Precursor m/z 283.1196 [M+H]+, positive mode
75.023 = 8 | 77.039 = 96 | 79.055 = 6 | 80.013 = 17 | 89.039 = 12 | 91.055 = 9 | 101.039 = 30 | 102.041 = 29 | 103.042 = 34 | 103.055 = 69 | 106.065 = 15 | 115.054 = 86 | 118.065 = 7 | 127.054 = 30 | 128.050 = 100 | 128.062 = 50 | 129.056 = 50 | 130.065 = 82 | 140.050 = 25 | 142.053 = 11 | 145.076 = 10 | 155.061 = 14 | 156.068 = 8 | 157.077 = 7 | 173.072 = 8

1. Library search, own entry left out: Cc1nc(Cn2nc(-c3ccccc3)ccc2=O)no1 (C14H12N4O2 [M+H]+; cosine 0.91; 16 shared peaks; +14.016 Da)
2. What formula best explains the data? C15H14N4O2
3. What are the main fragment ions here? 173.072 C10H9N2O+; 156.068 C10H8N2+; 155.061 C10H7N2+; 145.076 C9H9N2+; 142.053 C9H6N2+; 80.013 C4H2NO+; 77.039 C6H5+; 75.023 C6H3+
4. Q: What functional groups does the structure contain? benzene ring
5. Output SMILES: CCc1nc(Cn2nc(-c3ccccc3)ccc2=O)no1
6. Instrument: Bruker timsTOF Pro 2
7. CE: 60 eV
8. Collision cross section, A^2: 165.0
